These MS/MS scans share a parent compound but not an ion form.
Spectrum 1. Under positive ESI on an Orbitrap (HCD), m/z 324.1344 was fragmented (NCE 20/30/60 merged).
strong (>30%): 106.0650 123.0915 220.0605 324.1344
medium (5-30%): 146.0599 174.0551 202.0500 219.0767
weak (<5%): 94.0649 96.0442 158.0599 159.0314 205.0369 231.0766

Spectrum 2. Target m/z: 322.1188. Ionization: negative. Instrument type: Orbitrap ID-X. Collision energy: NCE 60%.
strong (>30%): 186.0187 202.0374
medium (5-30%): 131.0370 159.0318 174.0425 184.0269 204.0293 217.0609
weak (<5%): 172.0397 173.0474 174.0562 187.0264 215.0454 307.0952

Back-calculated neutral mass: 323.1271 from 324.1344 as [M+H]+; 323.1261 from 322.1188 as [M-H]-.
Q: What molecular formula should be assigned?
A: C18H17N3O3
Q: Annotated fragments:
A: from the [M+H]+ precursor, 219.0767 C11H11N2O3+, 202.0500 C11H8NO3+, 146.0599 C9H8NO+, 123.0915 C7H11N2+, 106.0650 C7H8N+
Q: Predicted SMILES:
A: COc1ccc2c(=O)c(C(=O)NCCc3ccccn3)c[nH]c2c1
